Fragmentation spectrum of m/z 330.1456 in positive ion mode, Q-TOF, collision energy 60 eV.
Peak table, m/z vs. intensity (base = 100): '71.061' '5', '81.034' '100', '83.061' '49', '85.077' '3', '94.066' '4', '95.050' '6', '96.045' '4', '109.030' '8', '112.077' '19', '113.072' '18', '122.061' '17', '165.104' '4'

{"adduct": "[M+H]+", "neutral_mass": "329.1376", "precursor_ion": "C17H20N3O4+", "fragments": "122.061 C7H8NO+; 113.072 C5H9N2O+; 112.077 C6H10NO+; 83.061 C4H7N2+; 81.034 C5H5O+", "formula": "C17H19N3O4", "rdbe": "10", "groups": "amide; pyridine; piperazine; furan", "smiles": "CC(=O)N1CCN(C(=O)c2ccc(Cn3ccccc3=O)o2)CC1"}
